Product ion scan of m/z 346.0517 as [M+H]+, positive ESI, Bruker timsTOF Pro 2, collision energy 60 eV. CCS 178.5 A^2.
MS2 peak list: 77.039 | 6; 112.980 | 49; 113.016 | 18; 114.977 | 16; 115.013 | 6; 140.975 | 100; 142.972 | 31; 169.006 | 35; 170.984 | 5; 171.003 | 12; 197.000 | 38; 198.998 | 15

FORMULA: C14H16ClNO5S
DIAGNOSTIC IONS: 77.039 = phenyl
GROUPS: amide, sulfone, benzene ring, aryl chloride
SMILES: O=C(NCC1CCS(=O)(=O)C1)c1cc(Cl)c2c(c1)OCCO2
